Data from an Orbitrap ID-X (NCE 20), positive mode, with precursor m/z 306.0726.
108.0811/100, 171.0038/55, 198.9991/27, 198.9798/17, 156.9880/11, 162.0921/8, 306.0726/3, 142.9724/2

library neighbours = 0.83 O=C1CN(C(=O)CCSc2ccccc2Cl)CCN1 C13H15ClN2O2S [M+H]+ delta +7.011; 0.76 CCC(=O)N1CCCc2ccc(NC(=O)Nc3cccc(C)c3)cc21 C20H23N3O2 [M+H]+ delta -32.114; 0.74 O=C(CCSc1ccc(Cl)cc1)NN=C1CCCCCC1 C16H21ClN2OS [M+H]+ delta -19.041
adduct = [M+H]+
candidate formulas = C10H18ClF2NO3S (-3.5 ppm), C16H16ClNOS (+4.0 ppm), C15H16NO2PS (+4.5 ppm); 30 CHNOPSFCl formulas within 5 ppm
formula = C16H16ClNOS
smiles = Cc1ccc(NC(=O)CCSc2ccc(Cl)cc2)cc1
